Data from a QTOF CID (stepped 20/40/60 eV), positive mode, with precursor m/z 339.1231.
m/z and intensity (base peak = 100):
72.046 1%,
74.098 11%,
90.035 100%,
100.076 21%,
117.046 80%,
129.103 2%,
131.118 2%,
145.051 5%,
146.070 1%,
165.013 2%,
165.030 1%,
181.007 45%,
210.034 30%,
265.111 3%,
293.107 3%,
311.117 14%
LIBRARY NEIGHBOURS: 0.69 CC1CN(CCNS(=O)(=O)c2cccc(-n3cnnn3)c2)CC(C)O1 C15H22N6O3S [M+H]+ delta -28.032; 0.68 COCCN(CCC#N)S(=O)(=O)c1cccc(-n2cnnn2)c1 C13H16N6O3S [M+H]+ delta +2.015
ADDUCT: [M+H]+
FORMULA: C13H18N6O3S
FRAGMENTS: 145.051 C7H5N4+, 100.076 C5H10NO+, 74.098 C4H12N+
SMILES: O=S(=O)(NCC(=O)N(CC)CC)c1cccc(-n2cnnn2)c1
